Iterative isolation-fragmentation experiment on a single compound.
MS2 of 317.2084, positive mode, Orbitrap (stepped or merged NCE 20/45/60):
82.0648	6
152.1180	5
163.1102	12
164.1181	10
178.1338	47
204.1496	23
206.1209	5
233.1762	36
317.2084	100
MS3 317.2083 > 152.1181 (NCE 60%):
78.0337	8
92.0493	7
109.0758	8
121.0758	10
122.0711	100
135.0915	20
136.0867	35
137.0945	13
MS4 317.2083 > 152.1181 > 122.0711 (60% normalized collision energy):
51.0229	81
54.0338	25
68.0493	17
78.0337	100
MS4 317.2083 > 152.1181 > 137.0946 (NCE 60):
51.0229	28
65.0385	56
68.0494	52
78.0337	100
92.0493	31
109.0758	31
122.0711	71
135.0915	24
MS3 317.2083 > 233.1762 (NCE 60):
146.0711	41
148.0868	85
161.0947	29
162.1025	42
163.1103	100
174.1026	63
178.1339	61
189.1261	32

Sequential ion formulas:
C16H25N6O+ -(C8H11N3O)-> C8H14N3+ -(C2H6)-> C6H8N3+
C16H25N6O+ -(C8H11N3O)-> C8H14N3+ -(CH3)-> C7H11N3+
C16H25N6O+ -(C3H4N2O)-> C13H21N4+
{"adduct": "[M+H]+", "formula": "C16H24N6O", "smiles": "Cc1noc(CN2CCN(c3cc(C(C)(C)C)ncn3)CC2)n1"}
